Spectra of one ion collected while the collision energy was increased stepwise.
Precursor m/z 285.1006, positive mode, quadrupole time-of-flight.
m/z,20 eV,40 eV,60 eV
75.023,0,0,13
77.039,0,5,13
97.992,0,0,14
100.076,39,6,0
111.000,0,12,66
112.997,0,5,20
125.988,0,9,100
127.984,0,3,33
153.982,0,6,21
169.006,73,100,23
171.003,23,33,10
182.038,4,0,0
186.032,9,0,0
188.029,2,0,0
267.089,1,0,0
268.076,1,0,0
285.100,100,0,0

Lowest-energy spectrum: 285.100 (C13H18ClN2O3+) on top. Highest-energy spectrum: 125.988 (C6H3ClO+) on top.
Ion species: [M+H]+. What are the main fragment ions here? 169.006 C8H6ClO2+; 153.982 C7H3ClO2+; 125.988 C6H3ClO+; 111.000 C6H4Cl+; 100.076 C5H10NO+; 97.992 C5H3Cl+; 77.039 C6H5+; 75.023 C6H3+. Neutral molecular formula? C13H17ClN2O3. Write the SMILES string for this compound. Clc1ccc(OC)c(C(=O)NCC2CNCCO2)c1. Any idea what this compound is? 5-chloro-2-methoxy-N-[(morpholin-2-yl)methyl]benzamide.
